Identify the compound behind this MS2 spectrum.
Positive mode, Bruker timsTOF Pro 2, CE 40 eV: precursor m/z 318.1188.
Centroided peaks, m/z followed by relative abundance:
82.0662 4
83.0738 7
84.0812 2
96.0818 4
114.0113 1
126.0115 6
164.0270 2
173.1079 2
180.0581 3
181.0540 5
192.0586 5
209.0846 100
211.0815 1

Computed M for [M+H]+: 318.1188 - 1.0073 = 317.1115
Of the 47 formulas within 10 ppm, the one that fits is C14H18ClF2N3O (+2.8 ppm, RDBE 6).
Annotated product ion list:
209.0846 C11H14ClN2+, loss of C3H5F2NO
96.0818 C6H10N+, loss of C8H9ClF2N2O
83.0738 C5H9N+, loss of C9H10ClF2N2O
82.0662 C5H8N+, loss of C9H11ClF2N2O
Putative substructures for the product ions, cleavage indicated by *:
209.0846 *C1CCCCN1Cc1ncccc1Cl
96.0818 *CN1CCCCC1*
83.0738 *C1CCCCN1*
82.0662 *C1CCCCN1*
Conclusion: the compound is O=C(NCC(F)F)C1CCCCN1Cc1ncccc1Cl, formula C14H18ClF2N3O.
